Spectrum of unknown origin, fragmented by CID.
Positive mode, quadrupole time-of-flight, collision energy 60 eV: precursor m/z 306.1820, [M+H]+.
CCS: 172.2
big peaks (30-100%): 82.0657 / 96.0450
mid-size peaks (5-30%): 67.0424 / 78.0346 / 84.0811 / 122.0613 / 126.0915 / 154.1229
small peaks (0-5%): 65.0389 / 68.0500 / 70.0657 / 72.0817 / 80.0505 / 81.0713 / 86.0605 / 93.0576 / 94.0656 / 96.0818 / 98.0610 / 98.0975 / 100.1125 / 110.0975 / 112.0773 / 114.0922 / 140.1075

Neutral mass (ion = [M+H]+): 306.1820 - 1.0073 = 305.1747 Da.
Got 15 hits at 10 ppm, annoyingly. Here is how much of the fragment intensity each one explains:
C9H23N9OS +0.3 ppm, 100%
C16H23N3O3 +2.6 ppm, 100%
C10H24N7O2P +5.9 ppm, 100%
C9H20FN9O2 +7.6 ppm, 100%
Equal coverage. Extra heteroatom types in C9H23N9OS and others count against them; C16H23N3O3 stands (+2.6 ppm, RDBE 7).
Can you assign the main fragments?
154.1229 C9H16NO+, loss of C7H8N2O2
126.0915 C7H12NO+, loss of C9H12N2O2
122.0613 C7H8NO+, loss of C9H16N2O2
96.0450 C5H6NO+, loss of C11H18N2O2
84.0811 C5H10N+, loss of C11H14N2O3
82.0657 C5H8N+, loss of C11H16N2O3
78.0346 C5H4N+, loss of C11H20N2O3
68.0500 C4H6N+, loss of C12H18N2O3
67.0424 C4H5N+, loss of C12H19N2O3
Interpreted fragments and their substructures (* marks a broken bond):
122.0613 *C(C)Oc1cccnc1
96.0450 *Oc1cccnc1
84.0811 *CC1(*)CCNC1
82.0657 *CC1(*)CCNC1
Spectrum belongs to 1-{7-methyl-6-oxa-2,9-diazaspiro[4.5]decan-9-yl}-2-(pyridin-3-yloxy)propan-1-one (C16H23N3O3); structure given as CC1CN(C(=O)C(C)Oc2cccnc2)CC2(CCNC2)O1.
